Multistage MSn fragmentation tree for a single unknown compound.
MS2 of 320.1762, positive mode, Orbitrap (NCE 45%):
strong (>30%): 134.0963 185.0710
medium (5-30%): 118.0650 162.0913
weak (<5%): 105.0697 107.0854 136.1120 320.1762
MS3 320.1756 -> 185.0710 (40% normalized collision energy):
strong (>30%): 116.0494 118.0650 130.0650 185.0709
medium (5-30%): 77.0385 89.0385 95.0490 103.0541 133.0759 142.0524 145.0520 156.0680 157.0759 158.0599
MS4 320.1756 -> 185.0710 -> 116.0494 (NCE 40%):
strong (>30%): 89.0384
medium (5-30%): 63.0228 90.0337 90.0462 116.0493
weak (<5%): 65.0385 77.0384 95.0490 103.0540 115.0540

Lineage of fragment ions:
C20H22N3O+ -(C9H13N)-> C11H9N2O+ -(C3H3NO)-> C8H6N+
ADDUCT: [M+H]+
FORMULA: C20H21N3O
SMILES: c1cc(C)cc(C)c1N(C)C(=O)c1cnn(-c2ccccc2)c1C
NAME: N-(2,4-dimethylphenyl)-N,5-dimethyl-1-phenyl-1H-pyrazole-4-carboxamide
